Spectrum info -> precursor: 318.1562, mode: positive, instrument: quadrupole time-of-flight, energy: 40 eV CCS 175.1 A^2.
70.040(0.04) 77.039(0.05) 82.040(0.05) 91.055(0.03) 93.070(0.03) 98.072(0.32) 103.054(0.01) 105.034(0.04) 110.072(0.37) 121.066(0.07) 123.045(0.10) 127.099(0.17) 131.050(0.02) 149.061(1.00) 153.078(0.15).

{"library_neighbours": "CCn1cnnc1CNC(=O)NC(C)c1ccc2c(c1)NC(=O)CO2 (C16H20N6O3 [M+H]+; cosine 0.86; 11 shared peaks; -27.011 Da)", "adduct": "[M+H]+", "neutral_mass": "317.1488", "candidate_formulas": "C15H19N5O3 (+0.4 ppm), C15H27NO2S2 (+1.9 ppm), C11H23F3N3O2P (+2.9 ppm), C12H20FN5O4 (-3.2 ppm); 31 CHNOPSFCl formulas within 10 ppm", "formula": "C15H19N5O3", "fragments": "153.078 C6H9N4O+, 149.061 C9H9O2+, 127.099 C5H11N4+, 110.072 C5H8N3+, 98.072 C4H8N3+", "smiles": "CCn1cnnc1CNC(=O)NCc1ccc2c(c1)OCCO2"}
